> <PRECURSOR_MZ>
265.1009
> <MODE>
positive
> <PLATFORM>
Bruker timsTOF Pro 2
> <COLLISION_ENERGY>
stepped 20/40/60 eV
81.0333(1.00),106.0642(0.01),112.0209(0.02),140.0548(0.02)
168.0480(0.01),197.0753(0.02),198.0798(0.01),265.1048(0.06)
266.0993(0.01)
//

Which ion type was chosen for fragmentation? [M+H]+
Exact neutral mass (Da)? 264.0932
What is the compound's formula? C13H16N2O2S
Which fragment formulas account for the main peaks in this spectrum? 81.0333 C5H5O+
What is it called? N-[(furan-2-yl)methyl]-2-(4-propyl-1,3-thiazol-2-yl)acetamide
Assigned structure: c1(CNC(=O)Cc2nc(CCC)cs2)ccco1
